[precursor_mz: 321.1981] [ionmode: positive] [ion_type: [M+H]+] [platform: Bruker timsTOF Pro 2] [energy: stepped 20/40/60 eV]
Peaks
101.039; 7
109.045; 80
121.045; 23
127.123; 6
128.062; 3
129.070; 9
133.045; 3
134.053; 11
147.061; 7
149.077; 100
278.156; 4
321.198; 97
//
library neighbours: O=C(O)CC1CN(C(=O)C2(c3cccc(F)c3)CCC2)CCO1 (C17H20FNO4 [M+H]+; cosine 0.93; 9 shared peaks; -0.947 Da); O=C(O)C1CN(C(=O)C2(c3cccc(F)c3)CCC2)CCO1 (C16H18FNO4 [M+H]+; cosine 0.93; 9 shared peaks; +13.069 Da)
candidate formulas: C18H25FN2O2 (+2.6 ppm), C17H30ClFO2 (-3.2 ppm), C10H24N8O4 (-3.8 ppm), C13H25F5N2O (+6.6 ppm), C15H29FN2O2S (-8.0 ppm); 19 CHNOPSFCl formulas within 10 ppm
formula: C18H25FN2O2
precursor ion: C18H26FN2O2+
fragments: 149.077 C10H10F+; 121.045 C8H6F+; 109.045 C7H6F+
smiles: CC(O)CN1CCN(C(=O)C2(c3cccc(F)c3)CCC2)CC1
